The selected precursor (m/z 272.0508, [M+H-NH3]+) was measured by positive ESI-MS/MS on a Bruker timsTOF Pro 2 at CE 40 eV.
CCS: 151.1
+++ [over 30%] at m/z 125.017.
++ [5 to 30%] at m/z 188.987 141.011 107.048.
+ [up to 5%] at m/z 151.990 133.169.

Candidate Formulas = C12H17ClN2O2S (+0.5 ppm), C8H16O11 (+2.8 ppm), C8H15F3N4S2 (+3.6 ppm), C10H16N4O2S2 (-4.8 ppm), C10H16ClF3N2S (+9.0 ppm); 51 CHNOPSFCl formulas within 10 ppm
Formula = C12H17ClN2O2S
Fragments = 125.017 C7H6Cl+
Diagnostic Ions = 125.017 = chlorobenzyl
Smiles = Cc1ccc(S(=O)(=O)N2CCC(N)CC2)c(Cl)c1
